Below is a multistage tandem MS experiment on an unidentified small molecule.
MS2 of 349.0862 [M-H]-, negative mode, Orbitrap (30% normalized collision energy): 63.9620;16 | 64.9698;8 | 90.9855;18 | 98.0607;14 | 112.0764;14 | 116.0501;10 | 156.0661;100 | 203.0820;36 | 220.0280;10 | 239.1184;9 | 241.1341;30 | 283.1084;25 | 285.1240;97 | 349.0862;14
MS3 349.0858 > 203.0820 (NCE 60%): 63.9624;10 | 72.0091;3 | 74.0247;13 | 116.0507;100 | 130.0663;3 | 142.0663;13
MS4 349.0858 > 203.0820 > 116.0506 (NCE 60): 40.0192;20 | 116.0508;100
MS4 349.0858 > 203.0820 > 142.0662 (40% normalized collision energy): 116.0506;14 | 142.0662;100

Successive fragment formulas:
C16H17N2O5S- -(C5H6O3S)-> C11H11N2O2- -(C3H5NO2)-> C8H6N-
C16H17N2O5S- -(C5H6O3S)-> C11H11N2O2- -(CH3NO2)-> C10H8N-
Q: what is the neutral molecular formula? C16H18N2O5S. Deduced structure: O=C(NC(Cc1c[nH]c2ccccc12)C(=O)O)C1CCS(=O)(=O)C1.
